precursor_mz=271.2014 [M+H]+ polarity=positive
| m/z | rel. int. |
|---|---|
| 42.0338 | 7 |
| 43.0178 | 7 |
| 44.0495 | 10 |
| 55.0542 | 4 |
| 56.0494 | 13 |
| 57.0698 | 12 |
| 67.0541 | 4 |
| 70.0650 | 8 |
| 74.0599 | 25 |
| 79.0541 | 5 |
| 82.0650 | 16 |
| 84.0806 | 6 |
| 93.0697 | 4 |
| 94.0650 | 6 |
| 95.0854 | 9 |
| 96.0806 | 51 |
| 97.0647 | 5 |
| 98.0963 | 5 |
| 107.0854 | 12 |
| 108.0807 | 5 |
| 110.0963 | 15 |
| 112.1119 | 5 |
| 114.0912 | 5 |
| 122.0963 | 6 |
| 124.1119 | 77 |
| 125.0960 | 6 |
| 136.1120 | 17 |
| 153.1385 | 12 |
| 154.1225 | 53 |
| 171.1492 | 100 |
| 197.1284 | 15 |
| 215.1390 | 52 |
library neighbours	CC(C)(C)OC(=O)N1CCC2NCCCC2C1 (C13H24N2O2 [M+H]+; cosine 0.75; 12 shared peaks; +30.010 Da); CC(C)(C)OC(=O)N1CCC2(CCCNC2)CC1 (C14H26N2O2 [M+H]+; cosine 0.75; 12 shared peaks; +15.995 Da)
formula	C14H26N2O3
diagnostic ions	57.0698 = butyl cation
rdbe	3
groups	secondary amine; carbamate; piperidine
smiles	CC(C)(C)OC(=O)NC1C(C)OCC12CCNCC2
instrument	Orbitrap ID-X
collision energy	NCE 60%
